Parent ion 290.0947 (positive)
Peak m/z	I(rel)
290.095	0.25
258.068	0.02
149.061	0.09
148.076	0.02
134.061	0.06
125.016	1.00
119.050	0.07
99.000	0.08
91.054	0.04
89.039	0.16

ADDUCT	[M+H]+
NEUTRAL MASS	289.0870
FORMULA	C16H16ClNO2
FRAGMENTS	149.061 C9H9O2+, 134.061 C8H8NO+, 125.016 C7H6Cl+, 119.050 C8H7O+, 89.039 C7H5+
DIAGNOSTIC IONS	125.016 = chlorobenzyl; 91.054 = benzyl/tropylium
SMILES	COCc1cccc(C(=O)NCc2cccc(Cl)c2)c1
NAME	N-[(3-chlorophenyl)methyl]-3-(methoxymethyl)benzamide
INSTRUMENT	Bruker timsTOF Pro 2
COLLISION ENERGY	20/40/60 eV combined
CCS	173.5
